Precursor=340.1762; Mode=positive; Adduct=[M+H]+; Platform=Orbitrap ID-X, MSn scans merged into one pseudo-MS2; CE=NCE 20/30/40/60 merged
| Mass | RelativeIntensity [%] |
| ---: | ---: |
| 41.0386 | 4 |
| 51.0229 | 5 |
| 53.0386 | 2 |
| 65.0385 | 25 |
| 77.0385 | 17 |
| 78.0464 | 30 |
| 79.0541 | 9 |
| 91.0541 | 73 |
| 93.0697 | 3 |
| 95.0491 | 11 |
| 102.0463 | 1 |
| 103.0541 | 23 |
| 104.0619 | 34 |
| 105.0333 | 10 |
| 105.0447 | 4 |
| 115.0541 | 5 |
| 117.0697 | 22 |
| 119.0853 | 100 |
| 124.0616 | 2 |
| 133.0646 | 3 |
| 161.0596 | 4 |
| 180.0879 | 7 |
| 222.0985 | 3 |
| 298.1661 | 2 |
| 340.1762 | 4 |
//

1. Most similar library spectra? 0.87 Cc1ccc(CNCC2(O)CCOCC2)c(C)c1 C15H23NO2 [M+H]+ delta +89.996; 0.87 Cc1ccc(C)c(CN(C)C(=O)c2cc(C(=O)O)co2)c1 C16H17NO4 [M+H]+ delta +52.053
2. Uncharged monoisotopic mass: 339.1695
3. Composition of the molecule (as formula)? C18H21N5O2
4. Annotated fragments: 119.0853 C9H11+, 117.0697 C9H9+, 104.0619 C8H8+, 103.0541 C8H7+, 91.0541 C7H7+, 79.0541 C6H7+, 78.0464 C6H6+, 77.0385 C6H5+
5. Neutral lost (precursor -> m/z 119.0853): C9H11N5O2
6. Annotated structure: CCc1ccc(CN(C(C)=O)c2nc3nc(C)c(C)c(=O)n3[nH]2)cc1
7. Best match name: N-{5,6-DIMETHYL-7-OXO-4H,7H-[1,2,4]TRIAZOLO[1,5-A]PYRIMIDIN-2-YL}-N-[(4-ETHYLPHENYL)METHYL]ACETAMIDE
